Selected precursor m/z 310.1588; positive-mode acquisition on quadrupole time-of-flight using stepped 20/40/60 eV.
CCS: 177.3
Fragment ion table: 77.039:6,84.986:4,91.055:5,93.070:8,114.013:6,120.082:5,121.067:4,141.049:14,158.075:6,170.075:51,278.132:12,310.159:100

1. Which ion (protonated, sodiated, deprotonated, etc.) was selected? [M+H]+
2. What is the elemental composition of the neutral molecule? C15H23N3O2S
3. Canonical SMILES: COC(=O)C1CC12CCN(c1nnc(C(C)(C)C)s1)CC2
